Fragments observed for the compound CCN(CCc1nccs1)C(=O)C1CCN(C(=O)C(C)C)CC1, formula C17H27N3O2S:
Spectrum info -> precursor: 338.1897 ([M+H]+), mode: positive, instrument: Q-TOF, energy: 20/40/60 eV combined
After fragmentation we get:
strong (>30%): 100.0223 112.0223 112.0765 268.1481 338.1902
medium (5-30%): 84.0811 94.0659 157.0800 157.1346 182.1184 227.1757
